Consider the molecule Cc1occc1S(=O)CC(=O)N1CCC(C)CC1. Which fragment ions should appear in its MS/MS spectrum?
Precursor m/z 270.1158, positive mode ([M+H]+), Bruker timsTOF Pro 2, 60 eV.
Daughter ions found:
126.092:11; 112.076:2; 100.113:4; 98.097:24; 98.060:4; 84.081:100; 82.066:5; 81.070:2; 72.045:2; 71.073:2; 70.065:6; 68.050:4; 67.055:3
Ion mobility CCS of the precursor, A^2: 158.7
